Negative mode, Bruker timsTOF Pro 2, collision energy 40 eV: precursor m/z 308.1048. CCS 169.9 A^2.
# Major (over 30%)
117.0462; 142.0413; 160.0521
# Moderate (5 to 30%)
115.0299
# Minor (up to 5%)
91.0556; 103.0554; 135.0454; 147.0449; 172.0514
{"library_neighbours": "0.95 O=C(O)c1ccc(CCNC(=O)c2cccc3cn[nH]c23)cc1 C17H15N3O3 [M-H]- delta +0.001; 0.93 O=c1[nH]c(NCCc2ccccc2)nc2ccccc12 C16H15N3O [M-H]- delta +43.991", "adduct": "[M-H]-", "formula": "C17H15N3O3", "precursor_ion": "C17H14N3O3-", "fragments": "160.0521 C8H6N3O-, 142.0413 C8H4N3-, 135.0454 C8H7O2-, 117.0462 C7H5N2-, 115.0299 C7H3N2-", "groups": "carboxylic acid, amide, benzene ring, pyrazole", "smiles": "C(CNC(=O)c1cccc2cn[nH]c12)c1cccc(C(=O)O)c1"}
